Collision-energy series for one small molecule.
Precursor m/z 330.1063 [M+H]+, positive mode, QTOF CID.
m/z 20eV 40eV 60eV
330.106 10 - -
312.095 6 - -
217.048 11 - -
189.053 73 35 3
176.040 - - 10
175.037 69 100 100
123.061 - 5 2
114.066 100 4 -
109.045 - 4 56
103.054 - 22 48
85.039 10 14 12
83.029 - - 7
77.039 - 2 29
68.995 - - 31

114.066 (C4H8N3O+) rules the low-energy spectrum, and 175.037 (C8H6F3O+) rules the high-energy one.
{"formula": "C14H14F3N3O3", "smiles": "c1(CCC(=O)NCc2nc(C)no2)ccc(OC(F)(F)F)cc1", "name": "N-[(3-methyl-1,2,4-oxadiazol-5-yl)methyl]-3-[4-(trifluoromethoxy)phenyl]propanamide"}
